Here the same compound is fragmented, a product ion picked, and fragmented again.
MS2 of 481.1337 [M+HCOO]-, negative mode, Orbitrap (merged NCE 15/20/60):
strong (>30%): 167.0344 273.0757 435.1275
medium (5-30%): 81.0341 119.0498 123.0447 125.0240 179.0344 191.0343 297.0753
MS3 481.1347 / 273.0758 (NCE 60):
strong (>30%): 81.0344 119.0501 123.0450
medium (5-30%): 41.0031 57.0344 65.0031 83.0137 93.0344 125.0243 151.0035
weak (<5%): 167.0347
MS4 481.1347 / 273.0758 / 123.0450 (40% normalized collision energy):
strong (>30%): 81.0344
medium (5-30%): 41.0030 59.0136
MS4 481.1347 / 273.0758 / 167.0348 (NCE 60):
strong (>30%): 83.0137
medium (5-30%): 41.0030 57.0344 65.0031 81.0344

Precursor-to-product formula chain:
C22H25O12-, minus C7H12O7 gives C15H13O5-, minus C8H6O3 gives C7H7O2-
C22H25O12-, minus C7H12O7 gives C15H13O5-, minus C7H6O gives C8H7O4-
Question: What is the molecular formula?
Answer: C21H24O10
Question: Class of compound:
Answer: Flavonoid glycosides
Question: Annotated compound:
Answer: Trilobatin
Question: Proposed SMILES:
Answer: O=C(CCc1ccc(O)cc1)c1c(O)cc(OC2OC(CO)C(O)C(O)C2O)cc1O
